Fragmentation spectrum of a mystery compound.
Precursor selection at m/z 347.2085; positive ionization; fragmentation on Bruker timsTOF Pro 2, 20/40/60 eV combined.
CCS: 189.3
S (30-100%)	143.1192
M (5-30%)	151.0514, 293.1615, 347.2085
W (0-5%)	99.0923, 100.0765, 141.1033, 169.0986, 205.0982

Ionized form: [M+H]+
Elemental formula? C18H26N4O3
Identity: N-{[2-(cyclopropylmethoxy)pyridin-4-yl]methyl}-octahydropyrazino[2,1-c][1,4]oxazine-8-carboxamide
Structure, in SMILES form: c1(CNC(=O)N2CCN3CCOCC3C2)ccnc(OCC2CC2)c1
